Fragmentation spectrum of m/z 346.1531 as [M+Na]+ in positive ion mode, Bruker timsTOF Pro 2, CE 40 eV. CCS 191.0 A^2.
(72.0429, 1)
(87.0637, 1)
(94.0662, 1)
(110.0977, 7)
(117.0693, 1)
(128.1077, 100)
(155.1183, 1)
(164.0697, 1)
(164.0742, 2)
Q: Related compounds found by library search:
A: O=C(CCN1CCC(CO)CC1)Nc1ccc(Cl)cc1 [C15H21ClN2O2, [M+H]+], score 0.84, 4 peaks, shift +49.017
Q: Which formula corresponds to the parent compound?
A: C19H21N3O2
Q: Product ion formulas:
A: 128.1077 C7H14NO+, 110.0977 C7H12N+
Q: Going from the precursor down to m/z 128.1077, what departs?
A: C12H7N2NaO
Q: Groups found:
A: alcohol; tertiary amine; benzene ring; pyrrolidine
Q: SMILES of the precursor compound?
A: c1c(-c2nnc(C(C)N3CC(C)C(O)C3)o2)ccc2ccccc12
Q: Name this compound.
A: 4-methyl-1-{1-[5-(naphthalen-2-yl)-1,3,4-oxadiazol-2-yl]ethyl}pyrrolidin-3-ol
